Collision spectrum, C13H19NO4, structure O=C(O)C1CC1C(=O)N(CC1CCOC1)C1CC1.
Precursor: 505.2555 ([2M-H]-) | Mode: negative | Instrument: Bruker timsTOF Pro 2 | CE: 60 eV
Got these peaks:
67.019|3 "C4H3O-",83.050|28 "C5H7O-",84.046|17 "C4H6NO-",95.050|3 "C6H7O-",108.083|6 "C7H10N-",111.007|3,111.082|19 "C7H11O-",124.076|27 "C7H10NO-",138.093|17 "C8H12NO-",147.070|6 "C9H9NO-",148.079|4 "C9H10NO-",160.115|5 "C11H14N-",168.102|100,176.108|9 "C11H14NO-",208.133|9,252.125|67 "C13H18NO4-"
Ion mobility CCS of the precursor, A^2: 218.3
